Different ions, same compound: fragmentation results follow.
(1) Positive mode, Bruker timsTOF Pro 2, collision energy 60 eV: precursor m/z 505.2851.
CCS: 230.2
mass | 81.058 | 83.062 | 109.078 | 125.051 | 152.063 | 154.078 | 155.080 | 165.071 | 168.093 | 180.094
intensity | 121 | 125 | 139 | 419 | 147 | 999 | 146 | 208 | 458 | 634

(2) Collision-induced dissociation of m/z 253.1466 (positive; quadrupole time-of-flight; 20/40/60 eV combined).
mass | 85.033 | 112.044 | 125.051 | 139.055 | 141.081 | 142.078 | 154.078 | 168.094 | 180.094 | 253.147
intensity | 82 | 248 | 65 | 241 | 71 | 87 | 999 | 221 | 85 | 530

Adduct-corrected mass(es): 252.1389 from 505.2851 as [2M+H]+; 252.1393 from 253.1466 as [M+H]+.
Formula	C12H17FN4O
Fragments	from the [M+H]+ precursor, 180.094 C9H11FN3+; 168.094 C8H11FN3+; 154.078 C7H9FN3+; 142.078 C6H9FN3+; 112.044 C5H5FN2+
Name	1-(6-ethyl-5-fluoropyrimidin-4-yl)-N-(oxetan-3-yl)azetidin-3-amine
Smiles	CCc1ncnc(N2CC(NC3COC3)C2)c1F
